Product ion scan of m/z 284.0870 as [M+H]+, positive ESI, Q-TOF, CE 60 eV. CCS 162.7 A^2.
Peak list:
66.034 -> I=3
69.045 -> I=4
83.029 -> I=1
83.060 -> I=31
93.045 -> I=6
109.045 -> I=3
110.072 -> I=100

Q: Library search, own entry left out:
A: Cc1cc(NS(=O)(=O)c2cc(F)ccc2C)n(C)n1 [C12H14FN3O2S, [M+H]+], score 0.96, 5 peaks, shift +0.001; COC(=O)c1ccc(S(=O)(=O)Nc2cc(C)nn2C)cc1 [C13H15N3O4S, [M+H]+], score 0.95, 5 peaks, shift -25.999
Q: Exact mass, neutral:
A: 283.0791
Q: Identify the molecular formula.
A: C12H14FN3O2S
Q: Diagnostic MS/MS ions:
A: 109.045 = fluorobenzyl
Q: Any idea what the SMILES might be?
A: Cc1cc(NS(=O)(=O)c2ccc(C)c(F)c2)n(C)n1
